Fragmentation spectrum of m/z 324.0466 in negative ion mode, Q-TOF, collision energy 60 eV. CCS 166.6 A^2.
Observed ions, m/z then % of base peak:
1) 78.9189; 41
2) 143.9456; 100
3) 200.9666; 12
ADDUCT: [M-H]-
NEUTRAL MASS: 325.0538
FORMULA: C12H16BrN5O
FRAGMENTS: 200.9666 C6H6BrN2O-, 143.9456 C4H3BrN-, 78.9189 Br-
SMILES: CC(C)n1cc(Br)cc1C(=O)N(C)Cc1nnc[nH]1
